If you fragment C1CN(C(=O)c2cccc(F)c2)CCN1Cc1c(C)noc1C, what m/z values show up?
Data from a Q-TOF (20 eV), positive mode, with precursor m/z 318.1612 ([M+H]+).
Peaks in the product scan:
strong (>30%): 110.061 209.109
medium (5-30%): 68.049
weak (<5%): 123.024 318.161
